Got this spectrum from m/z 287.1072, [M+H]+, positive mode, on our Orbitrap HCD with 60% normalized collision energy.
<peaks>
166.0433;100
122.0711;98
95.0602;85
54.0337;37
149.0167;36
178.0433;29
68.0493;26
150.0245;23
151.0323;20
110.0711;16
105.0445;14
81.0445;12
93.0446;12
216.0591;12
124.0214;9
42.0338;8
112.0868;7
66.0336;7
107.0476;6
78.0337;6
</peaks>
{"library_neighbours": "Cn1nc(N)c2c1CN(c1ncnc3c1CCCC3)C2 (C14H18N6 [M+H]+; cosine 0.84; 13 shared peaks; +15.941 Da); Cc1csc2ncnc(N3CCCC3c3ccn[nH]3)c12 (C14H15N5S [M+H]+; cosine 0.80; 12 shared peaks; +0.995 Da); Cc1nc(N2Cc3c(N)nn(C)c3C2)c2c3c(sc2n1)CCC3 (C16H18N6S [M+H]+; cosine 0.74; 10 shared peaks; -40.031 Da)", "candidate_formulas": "C13H14N6S (-0.5 ppm), C7H13F3N6O3 (-0.7 ppm), C15H15ClN4 (+4.9 ppm); 22 CHNOPSFCl formulas within 5 ppm", "formula": "C13H14N6S", "smiles": "Cc1csc2ncnc(N3Cc4c(N)nn(C)c4C3)c12", "name": "1-methyl-5-{5-methylthieno[2,3-d]pyrimidin-4-yl}-1H,4H,5H,6H-pyrrolo[3,4-c]pyrazol-3-amine"}
